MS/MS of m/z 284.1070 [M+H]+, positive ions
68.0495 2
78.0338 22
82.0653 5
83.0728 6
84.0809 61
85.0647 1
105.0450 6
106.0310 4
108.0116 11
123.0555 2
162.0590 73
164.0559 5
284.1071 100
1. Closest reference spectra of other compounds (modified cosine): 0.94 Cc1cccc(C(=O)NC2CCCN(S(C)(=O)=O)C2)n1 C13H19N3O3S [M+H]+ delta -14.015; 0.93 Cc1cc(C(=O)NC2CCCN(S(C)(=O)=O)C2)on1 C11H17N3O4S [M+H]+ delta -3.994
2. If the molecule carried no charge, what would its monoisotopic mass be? 283.0991
3. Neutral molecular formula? C12H17N3O3S
4. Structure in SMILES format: CS(=O)(=O)N1CCCC(NC(=O)c2ccccn2)C1
5. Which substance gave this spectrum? N-(1-methanesulfonylpiperidin-3-yl)pyridine-2-carboxamide
6. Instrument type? Bruker timsTOF Pro 2
7. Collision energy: stepped 20/40/60 eV
8. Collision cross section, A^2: 158.9
